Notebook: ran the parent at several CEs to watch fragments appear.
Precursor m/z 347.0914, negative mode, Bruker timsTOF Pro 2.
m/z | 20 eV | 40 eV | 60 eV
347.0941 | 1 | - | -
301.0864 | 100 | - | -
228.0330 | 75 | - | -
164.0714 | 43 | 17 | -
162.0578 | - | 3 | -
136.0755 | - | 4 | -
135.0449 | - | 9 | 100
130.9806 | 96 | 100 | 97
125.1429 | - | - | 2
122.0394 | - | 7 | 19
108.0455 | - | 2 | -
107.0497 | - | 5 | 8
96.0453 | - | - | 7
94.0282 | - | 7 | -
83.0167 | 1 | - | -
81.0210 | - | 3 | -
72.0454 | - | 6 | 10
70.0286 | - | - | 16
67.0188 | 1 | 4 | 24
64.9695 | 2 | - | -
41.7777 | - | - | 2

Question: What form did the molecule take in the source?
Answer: [M+HCOO]-
Question: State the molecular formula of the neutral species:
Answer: C12H18N2O5S
Question: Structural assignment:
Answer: CNC(=O)CC1(O)CCCN(S(=O)(=O)c2ccco2)C1
